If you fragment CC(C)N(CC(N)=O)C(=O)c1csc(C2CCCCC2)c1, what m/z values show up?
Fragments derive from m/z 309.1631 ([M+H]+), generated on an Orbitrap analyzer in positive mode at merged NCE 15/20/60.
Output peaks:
DOMINANT [> 30 %]: 193.0682	292.1367. INTERMEDIATE [5–30 %]: 91.0540. MINOR [≤ 5 %]: 81.0696	123.0260	179.0890	264.1417.
